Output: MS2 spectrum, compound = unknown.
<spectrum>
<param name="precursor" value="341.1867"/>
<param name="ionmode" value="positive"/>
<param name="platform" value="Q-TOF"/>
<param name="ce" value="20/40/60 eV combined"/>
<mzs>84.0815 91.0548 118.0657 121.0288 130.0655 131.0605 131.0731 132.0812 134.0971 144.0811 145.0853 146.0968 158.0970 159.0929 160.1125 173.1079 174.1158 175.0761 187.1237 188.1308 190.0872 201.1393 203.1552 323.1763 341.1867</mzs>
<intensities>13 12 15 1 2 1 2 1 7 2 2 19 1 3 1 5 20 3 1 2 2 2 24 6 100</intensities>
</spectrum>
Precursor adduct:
[M+H]+
Neutral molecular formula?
C20H24N2O3
What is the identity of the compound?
2-{2-[4-(3-methylphenyl)piperazin-1-yl]ethoxy}benzoic acid
Candidate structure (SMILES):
Cc1cccc(N2CCN(CCOc3ccccc3C(=O)O)CC2)c1
